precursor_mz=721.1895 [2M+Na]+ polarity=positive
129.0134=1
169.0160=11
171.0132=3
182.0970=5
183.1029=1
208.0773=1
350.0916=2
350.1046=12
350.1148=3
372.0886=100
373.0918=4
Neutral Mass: 349.0993
Formula: C17H17ClFN3O2
Fragments: 372.0886 C17H17ClFN3NaO2+
Smiles: O=C(NCc1ccc(Cl)cn1)N1CCOC(c2cccc(F)c2)C1
Instrument: Bruker timsTOF Pro 2
Collision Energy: 20/40/60 eV combined
Ccs: 246.5
